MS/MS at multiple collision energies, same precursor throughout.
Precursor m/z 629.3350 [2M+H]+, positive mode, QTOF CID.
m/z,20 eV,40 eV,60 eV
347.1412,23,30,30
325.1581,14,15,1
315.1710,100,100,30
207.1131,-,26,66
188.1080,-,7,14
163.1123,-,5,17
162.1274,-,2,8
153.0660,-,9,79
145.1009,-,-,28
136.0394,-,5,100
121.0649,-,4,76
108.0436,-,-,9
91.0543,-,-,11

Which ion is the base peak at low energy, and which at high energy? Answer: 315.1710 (C18H23N2O3+) and 136.0394 (C7H6NO2+), respectively.
Q: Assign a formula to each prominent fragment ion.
315.1710 C18H23N2O3+; 207.1131 C11H15N2O2+; 188.1080 C12H14NO+; 163.1123 C11H15O+; 153.0660 C7H9N2O2+; 145.1009 C11H13+; 136.0394 C7H6NO2+; 91.0543 C7H7+
Formula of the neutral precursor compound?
C18H22N2O3
Elucidated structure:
COc1ccccc1C(C)(C)CNC(=O)c1ccn(C)c(=O)c1
